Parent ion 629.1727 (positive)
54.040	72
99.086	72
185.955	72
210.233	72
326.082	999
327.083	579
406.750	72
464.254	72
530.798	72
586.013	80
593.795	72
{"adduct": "[2M+Na]+", "formula": "C16H17NO3S", "instrument": "Bruker timsTOF Pro 2", "collision_energy": "60 eV", "ccs": "233.9"}
